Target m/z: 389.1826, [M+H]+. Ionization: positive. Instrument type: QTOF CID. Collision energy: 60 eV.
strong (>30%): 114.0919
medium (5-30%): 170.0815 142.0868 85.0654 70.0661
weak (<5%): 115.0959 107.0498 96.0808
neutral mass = 388.1747
precursor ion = C19H25N4O5+
fragments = 170.0815 C8H12NO3+, 142.0868 C7H12NO2+, 114.0919 C6H12NO+, 85.0654 C5H9O+, 70.0661 C4H8N+
formula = C19H24N4O5
rdbe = 10
groups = amide, lactam, alcohol, methoxy, benzene ring
smiles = COc1ccccc1-c1noc(C(C)NC(=O)CN2CCCCC(O)C2=O)n1
